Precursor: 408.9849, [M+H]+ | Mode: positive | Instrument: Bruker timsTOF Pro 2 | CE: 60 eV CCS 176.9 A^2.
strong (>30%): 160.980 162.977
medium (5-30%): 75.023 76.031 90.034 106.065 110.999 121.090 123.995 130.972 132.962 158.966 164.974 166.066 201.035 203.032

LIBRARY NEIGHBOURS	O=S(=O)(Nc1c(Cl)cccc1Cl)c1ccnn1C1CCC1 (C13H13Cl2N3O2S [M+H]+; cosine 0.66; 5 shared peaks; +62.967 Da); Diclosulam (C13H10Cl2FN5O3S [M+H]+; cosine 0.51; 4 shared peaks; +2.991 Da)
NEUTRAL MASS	407.9772
FORMULA	C14H14Cl2N2O4S2
SMILES	CN(C)S(=O)(=O)c1cccc(S(=O)(=O)Nc2cc(Cl)ccc2Cl)c1
